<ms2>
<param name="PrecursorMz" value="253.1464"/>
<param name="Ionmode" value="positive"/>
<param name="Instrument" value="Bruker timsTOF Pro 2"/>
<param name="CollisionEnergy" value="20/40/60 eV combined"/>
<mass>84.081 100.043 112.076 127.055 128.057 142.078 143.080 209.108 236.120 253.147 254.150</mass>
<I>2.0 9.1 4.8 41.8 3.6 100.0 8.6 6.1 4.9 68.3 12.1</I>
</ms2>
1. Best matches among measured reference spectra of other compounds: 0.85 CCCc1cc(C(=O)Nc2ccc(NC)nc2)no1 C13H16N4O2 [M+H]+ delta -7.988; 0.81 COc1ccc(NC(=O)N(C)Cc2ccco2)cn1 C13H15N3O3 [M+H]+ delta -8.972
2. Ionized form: [M+H]+
3. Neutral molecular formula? C12H17FN4O
4. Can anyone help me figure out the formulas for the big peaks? 236.120 C12H15FN3O+, 142.078 C6H9FN3+, 112.076 C6H10NO+
5. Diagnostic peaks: 84.081 = tetrahydropyridinium (piperidine type)
6. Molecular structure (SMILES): CCc1ncnc(NC2CCC(=O)NC2C)c1F
